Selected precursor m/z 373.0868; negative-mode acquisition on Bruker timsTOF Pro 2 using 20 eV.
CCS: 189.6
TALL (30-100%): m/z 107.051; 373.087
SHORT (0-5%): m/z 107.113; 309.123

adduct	[M-H]-
candidate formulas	C18H18N2O5S (+1.2 ppm), C15H25ClF2O2S2 (-3.2 ppm), C11H21ClF2N6S2 (+4.0 ppm); 149 CHNOPSFCl formulas within 10 ppm
formula	C18H18N2O5S
fragments	107.051 C7H7O-
rdbe	11
groups	imide; sulfonamide; benzene ring
name	2-methyl-N-[2-(4-methylphenoxy)ethyl]-1,3-dioxo-2,3-dihydro-1H-isoindole-5-sulfonamide
smiles	Cc1ccc(OCCNS(=O)(=O)c2ccc3c(c2)C(=O)N(C)C3=O)cc1
